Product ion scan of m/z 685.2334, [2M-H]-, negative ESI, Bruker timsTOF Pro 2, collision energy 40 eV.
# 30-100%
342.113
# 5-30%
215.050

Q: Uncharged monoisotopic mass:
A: 343.1202
Q: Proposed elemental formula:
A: C14H21N3O5S
Q: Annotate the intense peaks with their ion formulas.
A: 342.113 C14H20N3O5S-; 215.050 C8H11N2O3S-
Q: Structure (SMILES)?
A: CC1CCC(C(=O)O)N1S(=O)(=O)c1cnn(C2CCOCC2)c1
Q: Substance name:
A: rac-(2R,5R)-5-methyl-1-{[1-(oxan-4-yl)-1H-pyrazol-4-yl]sulfonyl}pyrrolidine-2-carboxylic acid
